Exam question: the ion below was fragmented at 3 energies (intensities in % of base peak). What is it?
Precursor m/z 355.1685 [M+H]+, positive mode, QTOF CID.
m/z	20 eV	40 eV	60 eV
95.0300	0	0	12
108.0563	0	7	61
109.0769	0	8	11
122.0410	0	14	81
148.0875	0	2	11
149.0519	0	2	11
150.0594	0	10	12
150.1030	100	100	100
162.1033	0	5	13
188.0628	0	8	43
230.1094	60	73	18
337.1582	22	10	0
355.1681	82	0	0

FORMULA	C18H19FN6O
SMILES	C1CC(Nc2cnn(-c3ccccc3F)c2)C(=O)N(c2cnn(C)c2)C1
